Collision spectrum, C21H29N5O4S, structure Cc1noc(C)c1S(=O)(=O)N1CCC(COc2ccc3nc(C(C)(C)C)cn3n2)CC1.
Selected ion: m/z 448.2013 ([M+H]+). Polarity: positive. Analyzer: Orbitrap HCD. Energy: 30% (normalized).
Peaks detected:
strong (>30%): 257.0952 351.1119
medium (5-30%): 98.0962 192.1130 448.2007
